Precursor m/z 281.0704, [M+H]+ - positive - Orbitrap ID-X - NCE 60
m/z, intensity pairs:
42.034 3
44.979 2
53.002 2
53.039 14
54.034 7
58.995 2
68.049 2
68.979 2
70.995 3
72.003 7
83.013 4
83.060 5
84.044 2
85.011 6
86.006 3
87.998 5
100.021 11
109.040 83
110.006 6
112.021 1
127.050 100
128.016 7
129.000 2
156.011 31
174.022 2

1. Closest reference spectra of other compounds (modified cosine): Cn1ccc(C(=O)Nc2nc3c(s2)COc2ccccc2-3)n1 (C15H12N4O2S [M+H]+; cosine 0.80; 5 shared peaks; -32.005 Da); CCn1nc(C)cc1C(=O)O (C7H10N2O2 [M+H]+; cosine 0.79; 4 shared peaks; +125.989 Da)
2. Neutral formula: C11H12N4O3S
3. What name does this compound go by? 4-methyl-2-{[(5-methyl-1H-pyrazol-3-yl)formamido]methyl}-1,3-thiazole-5-carboxylic acid
4. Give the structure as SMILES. Cc1cc(C(=O)NCc2nc(C)c(C(=O)O)s2)n[nH]1
